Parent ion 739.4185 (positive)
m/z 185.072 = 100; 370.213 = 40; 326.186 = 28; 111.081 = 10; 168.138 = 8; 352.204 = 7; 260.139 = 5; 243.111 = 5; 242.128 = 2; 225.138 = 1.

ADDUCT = [2M+H]+
NEUTRAL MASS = 369.2052
FORMULA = C21H27N3O3
FRAGMENTS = 370.213 C21H28N3O3+, 326.186 C19H24N3O2+, 185.072 C11H9N2O+, 168.138 C10H18NO+, 111.081 C7H11O+
NAME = 2,8-dimethyl-4-[3-methyl-4-(1H-pyrazol-1-yl)benzoyl]-1,9-dioxa-4-azaspiro[5.5]undecane
SMILES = Cc1cc(C(=O)N2CC(C)OC3(CCOC(C)C3)C2)ccc1-n1cccn1
INSTRUMENT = Bruker timsTOF Pro 2
COLLISION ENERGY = 60 eV
CCS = 278.0
